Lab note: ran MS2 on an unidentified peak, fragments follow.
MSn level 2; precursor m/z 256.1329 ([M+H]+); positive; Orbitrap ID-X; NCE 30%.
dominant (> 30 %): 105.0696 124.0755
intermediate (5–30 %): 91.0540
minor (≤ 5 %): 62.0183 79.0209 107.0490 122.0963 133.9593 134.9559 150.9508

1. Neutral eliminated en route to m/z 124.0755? C9H8O
2. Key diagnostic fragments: 91.0540 = benzyl/tropylium
3. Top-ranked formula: C16H17NO2
4. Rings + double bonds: 9
5. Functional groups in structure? amide, phenol, benzene ring
6. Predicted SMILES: c1(C)ccc(O)c(NC(=O)CCc2ccccc2)c1
